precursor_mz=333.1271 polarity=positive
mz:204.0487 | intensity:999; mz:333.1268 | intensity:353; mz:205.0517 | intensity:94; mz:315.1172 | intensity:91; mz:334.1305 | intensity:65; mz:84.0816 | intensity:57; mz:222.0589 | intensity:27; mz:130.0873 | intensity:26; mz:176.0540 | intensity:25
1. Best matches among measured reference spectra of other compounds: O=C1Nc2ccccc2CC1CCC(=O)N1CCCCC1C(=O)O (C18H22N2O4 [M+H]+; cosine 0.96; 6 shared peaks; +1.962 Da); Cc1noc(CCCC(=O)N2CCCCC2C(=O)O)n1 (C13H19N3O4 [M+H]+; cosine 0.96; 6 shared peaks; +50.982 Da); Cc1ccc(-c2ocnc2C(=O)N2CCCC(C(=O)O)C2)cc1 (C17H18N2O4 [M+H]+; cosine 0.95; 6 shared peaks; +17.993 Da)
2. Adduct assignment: [M+H]+
3. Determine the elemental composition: C17H20N2O3S
4. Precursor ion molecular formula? C17H21N2O3S+
5. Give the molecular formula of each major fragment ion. 315.1172 C17H19N2O2S+, 204.0487 C11H10NOS+, 84.0816 C5H10N+
6. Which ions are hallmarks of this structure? 84.0816 = tetrahydropyridinium (piperidine type)
7. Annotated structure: N1(C(=O)CCCc2nc3ccccc3s2)CCCCC1C(=O)O
8. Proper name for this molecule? (2R)-1-[4-(1,3-benzothiazol-2-yl)butanoyl]piperidine-2-carboxylic acid
9. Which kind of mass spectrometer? Bruker timsTOF Pro 2
10. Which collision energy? 20 eV
11. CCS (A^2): 175.6
